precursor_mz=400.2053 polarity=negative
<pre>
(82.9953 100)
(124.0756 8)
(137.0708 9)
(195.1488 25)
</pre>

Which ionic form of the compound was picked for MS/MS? [M-H]-
Mass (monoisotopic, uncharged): 401.2137
Formula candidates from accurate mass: C17H32ClN7S (-0.7 ppm), C23H32NO3P (+1.5 ppm), C22H31N3O2S (-2.8 ppm), C16H30F3N3O5 (-2.9 ppm), C19H33Cl2N5 (+3.2 ppm); 38 CHNOPSFCl formulas within 5 ppm
Which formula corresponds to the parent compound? C22H31N3O2S
Interpreted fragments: 195.1488 C11H19N2O-, 137.0708 C7H9N2O-, 124.0756 C7H10NO-, 82.9953 C4H3S-
Title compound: 2-[1-(3,5-DIMETHYL-1H-PYRROLE-2-CARBONYL)PIPERIDIN-4-YL]-N-[2-METHYL-1-(THIOPHEN-2-YL)PROPYL]ACETAMIDE
Propose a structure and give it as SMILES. C1(CC(=O)NC(c2cccs2)C(C)C)CCN(C(=O)c2[nH]c(C)cc2C)CC1
Which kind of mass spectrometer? Orbitrap ID-X
CE: NCE 60%
